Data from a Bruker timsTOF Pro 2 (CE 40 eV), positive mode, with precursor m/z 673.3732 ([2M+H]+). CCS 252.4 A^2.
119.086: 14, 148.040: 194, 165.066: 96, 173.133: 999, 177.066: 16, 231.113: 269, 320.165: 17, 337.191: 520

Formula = C21H24N2O2
Smiles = C1CCC(c2cccc(C)c2C)N(C(=O)c2cccc(C(N)=O)c2)C1
